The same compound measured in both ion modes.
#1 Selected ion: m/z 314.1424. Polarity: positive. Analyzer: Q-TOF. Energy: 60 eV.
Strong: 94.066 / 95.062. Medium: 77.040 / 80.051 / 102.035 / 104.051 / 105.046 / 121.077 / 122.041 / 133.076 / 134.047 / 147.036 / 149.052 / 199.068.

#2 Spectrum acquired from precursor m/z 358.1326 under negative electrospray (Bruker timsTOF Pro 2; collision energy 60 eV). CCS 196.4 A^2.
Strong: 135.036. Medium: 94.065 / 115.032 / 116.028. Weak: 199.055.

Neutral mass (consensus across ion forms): 313.1351 from 314.1424 as [M+H]+, 313.1344 from 358.1326 as [M+HCOO]-
formula	C16H16FN5O
fragments	from the [M+HCOO]- precursor, 135.036 C7H4FN2-, 94.065 C6H8N-
smiles	Cn1cc(C2CN(c3cccc(F)c3C#N)CC2C(N)=O)cn1
